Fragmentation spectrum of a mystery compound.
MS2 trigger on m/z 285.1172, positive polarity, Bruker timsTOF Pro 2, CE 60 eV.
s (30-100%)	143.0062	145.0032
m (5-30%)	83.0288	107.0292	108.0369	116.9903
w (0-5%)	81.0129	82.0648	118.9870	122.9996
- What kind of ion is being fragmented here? [M+H]+
- What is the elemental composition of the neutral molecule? C14H18ClFN2O
- Tentative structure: CNC(=O)C1CCCC1NCc1ccc(Cl)cc1F
